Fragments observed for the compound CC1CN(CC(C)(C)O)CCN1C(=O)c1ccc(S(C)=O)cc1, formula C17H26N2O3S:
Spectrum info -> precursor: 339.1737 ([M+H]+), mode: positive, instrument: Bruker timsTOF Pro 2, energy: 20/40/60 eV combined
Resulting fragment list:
92.026 112
98.097 198
104.026 169
120.021 107
121.029 285
123.998 198
151.993 579
167.016 201
187.099 155
235.067 223
306.140 547
321.164 426
324.151 178
339.175 999
Ion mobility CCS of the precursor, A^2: 190.1
